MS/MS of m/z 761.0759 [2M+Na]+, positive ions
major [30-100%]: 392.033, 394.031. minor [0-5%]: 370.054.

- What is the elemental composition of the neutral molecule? C16H16ClNO5S
- Instrument: Bruker timsTOF Pro 2
- Collision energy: 20 eV
- CCS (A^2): 267.8
